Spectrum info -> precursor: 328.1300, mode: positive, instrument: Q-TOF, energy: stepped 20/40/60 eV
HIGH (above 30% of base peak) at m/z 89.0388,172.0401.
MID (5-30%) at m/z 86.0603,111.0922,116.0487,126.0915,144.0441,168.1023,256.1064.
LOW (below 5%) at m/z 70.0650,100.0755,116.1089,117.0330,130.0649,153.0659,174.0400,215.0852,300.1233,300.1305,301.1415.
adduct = [M+H-H2O]+
formula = C17H19N3O5
smiles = CC(=O)NCCN(C(=O)c1ccc(-c2cnco2)cc1)C(C)C(=O)O
